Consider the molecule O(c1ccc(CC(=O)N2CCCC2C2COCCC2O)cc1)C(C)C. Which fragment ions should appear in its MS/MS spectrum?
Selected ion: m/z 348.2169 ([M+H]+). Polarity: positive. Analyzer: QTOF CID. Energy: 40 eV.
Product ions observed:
30-100% | 107.050; 154.123
5-30% | 70.067; 124.113; 136.112; 149.097; 172.134; 330.207; 348.217
0-5% | 77.039; 91.055; 110.098; 134.097; 300.196
